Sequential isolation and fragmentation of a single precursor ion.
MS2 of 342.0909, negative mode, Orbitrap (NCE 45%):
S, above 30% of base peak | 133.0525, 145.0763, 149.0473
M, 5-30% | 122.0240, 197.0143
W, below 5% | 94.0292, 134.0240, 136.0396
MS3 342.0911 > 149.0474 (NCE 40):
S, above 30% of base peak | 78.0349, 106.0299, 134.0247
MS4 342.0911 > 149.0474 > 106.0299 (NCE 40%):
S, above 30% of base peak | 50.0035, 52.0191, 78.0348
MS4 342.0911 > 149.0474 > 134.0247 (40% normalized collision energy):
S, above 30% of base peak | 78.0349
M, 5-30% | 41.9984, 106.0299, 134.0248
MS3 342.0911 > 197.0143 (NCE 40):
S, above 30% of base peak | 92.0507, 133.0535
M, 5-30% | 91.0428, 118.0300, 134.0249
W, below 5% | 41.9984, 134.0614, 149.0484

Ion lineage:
C17H16N3O3S- -(C9H9N2)-> C8H7NO3S-
1. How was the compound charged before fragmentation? [M-H]-
2. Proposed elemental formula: C17H17N3O3S
3. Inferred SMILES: CC(=O)Nc1ccc(S(=O)(=O)n2cnc3cc(C)c(C)cc32)cc1
